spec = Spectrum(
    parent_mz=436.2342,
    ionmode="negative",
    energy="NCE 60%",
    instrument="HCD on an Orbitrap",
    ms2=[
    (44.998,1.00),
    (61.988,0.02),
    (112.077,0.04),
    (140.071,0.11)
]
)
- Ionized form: [M+HCOO]-
- Which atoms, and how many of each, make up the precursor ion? C23H34NO7-
- Note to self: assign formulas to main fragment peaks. 140.071 C7H10NO2-; 112.077 C6H10NO-; 44.998 CHO2-
- What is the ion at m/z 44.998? CHO2-
- Molecular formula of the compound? C22H33NO5
- Which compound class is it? Organoheterocyclic compounds / Naphthofurans
- Natural-product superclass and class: Terpenoids > Sesquiterpenoids > Drimane sesquiterpenoids
- Present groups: ester; lactone; amide
- Exam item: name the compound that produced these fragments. Purpuride
- Proposed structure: CC(=O)NC(C(=O)OC1CCC(C)(C)C2CCC3=C(COC3=O)C12C)C(C)C
